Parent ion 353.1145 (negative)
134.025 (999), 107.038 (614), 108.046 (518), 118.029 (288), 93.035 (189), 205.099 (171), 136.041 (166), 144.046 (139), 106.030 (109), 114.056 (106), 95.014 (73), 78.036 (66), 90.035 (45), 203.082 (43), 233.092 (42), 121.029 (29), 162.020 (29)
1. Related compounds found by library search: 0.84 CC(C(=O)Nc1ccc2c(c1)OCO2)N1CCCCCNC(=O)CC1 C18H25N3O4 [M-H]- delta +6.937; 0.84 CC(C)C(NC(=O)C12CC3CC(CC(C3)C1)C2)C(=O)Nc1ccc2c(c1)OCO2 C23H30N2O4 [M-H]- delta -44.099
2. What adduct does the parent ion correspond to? [M-H]-
3. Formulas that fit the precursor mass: C19H18N2O5 (+0.6 ppm), C14H19ClN6O3 (+3.0 ppm), C9H16F6N6O2 (-6.0 ppm); 96 CHNOPSFCl formulas within 10 ppm
4. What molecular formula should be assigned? C19H18N2O5
5. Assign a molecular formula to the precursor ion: C19H17N2O5-
6. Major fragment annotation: 134.025 C7H4NO2-; 108.046 C6H6NO-; 107.038 C6H5NO-
7. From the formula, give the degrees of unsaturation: 12
8. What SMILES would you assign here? c1ccc(C(=O)N2CCCC2C(=O)Nc2ccc3c(c2)OCO3)c(O)c1
9. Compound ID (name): N-(1,3-dioxaindan-5-yl)-1-(2-hydroxybenzoyl)pyrrolidine-2-carboxamide
10. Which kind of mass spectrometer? Bruker timsTOF Pro 2
11. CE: 60 eV
12. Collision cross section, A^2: 184.5
